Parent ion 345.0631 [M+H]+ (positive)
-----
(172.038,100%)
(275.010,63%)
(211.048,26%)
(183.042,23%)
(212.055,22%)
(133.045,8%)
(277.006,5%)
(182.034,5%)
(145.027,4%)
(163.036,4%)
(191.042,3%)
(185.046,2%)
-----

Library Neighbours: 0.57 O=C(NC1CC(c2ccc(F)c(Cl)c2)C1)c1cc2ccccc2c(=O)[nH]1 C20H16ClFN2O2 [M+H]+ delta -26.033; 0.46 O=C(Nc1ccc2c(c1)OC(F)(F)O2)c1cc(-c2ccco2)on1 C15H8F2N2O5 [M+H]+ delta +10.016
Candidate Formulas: C13H11F3N4O2S (+1.0 ppm), C15H15ClF2N2OS (-1.0 ppm), C7H16ClF3N4O4S (+7.4 ppm), C23H8N2O2 (-8.0 ppm); 122 CHNOPSFCl formulas within 10 ppm
Formula: C13H11F3N4O2S
Smiles: C(C#N)N(C)S(=O)(=O)c1cnn(-c2cccc(C(F)(F)F)c2)c1
Name: N-(cyanomethyl)-N-methyl-1-[3-(trifluoromethyl)phenyl]-1H-pyrazole-4-sulfonamide
Instrument: Bruker timsTOF Pro 2
Collision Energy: 40 eV
Ccs: 173.7
